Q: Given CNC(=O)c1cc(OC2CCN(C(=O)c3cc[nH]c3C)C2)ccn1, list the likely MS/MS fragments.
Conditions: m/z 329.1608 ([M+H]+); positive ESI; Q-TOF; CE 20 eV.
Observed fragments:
peak_mz = [96.045,108.045,153.067,177.103,222.124,329.161]
h = [6,100,17,49,40,11]
CCS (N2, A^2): 172.6
